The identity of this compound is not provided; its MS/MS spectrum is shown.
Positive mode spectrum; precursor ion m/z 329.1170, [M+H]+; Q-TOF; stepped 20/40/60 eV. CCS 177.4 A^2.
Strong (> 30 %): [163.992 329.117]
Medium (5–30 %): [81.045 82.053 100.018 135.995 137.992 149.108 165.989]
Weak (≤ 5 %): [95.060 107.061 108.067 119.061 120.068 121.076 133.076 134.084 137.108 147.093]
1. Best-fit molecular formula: C17H17ClN4O
2. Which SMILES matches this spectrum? C1(Cc2ncc[nH]2)CCN(C(=O)c2cc(C#N)ccc2Cl)CC1
